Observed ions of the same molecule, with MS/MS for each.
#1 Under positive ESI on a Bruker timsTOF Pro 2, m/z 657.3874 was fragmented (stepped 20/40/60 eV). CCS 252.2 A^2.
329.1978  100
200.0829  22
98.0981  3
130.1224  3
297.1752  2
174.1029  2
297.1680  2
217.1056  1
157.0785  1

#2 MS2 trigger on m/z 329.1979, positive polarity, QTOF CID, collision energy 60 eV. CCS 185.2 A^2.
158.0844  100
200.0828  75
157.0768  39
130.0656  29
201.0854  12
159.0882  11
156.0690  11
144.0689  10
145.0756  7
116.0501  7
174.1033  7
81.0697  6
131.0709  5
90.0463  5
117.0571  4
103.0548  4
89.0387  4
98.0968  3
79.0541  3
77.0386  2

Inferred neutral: 328.1901 from 657.3874 as [2M+H]+; 328.1906 from 329.1979 as [M+H]+
FORMULA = C18H24N4O2
FRAGMENTS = from the [2M+H]+ precursor, 329.1978 C18H25N4O2+, 200.0829 C11H10N3O+, 98.0981 C6H12N+
SMILES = COC1CCCCC1NC(=O)NCc1cccc(-n2ccnc2)c1
